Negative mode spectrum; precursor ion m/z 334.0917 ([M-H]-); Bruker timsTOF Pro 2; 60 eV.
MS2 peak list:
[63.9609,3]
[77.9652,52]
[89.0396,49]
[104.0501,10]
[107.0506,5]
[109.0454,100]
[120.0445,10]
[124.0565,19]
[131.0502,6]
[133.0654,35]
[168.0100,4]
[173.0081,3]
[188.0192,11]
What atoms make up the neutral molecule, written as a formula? C17H18FNO3S. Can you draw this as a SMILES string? Cc1cccc(F)c1S(=O)(=O)NCC1CCOc2ccccc21.
